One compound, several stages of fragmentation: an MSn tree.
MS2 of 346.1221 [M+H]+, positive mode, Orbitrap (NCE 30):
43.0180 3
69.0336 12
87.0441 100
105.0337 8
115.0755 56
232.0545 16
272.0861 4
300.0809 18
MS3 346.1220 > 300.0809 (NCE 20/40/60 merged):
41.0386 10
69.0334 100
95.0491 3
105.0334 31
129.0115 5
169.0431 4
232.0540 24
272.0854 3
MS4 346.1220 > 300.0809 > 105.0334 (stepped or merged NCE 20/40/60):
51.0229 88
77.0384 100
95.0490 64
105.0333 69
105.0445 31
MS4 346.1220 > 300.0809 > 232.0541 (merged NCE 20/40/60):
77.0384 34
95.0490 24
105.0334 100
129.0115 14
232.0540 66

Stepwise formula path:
C17H20N3O3S+ -(C2H6O)-> C15H14N3O2S+ -(C8H9N3OS)-> C7H5O+
C17H20N3O3S+ -(C2H6O)-> C15H14N3O2S+ -(C4H4O)-> C11H10N3OS+
FORMULA	C17H19N3O3S
SMILES	CCOC(=O)CCCSc1ccc(NC(=O)c2ccccc2)nn1
